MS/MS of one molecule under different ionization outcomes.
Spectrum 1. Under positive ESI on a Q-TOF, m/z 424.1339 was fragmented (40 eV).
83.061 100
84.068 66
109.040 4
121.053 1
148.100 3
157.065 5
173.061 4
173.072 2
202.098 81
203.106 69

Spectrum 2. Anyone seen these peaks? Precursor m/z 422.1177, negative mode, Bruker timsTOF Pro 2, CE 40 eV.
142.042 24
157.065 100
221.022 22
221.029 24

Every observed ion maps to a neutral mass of 423.1266 from 424.1339 as [M+H]+; 423.1250 from 422.1177 as [M-H]-.
formula	C22H21N3O4S
fragments	from the [M+H]+ precursor, 202.098 C11H12N3O+; 157.065 C11H9O+; 109.040 C5H5N2O+; 84.068 C4H8N2+; 83.061 C4H7N2+
smiles	COc1ccc(S(=O)(=O)Nc2c(C)n(C)n(-c3ccccc3)c2=O)c2ccccc12
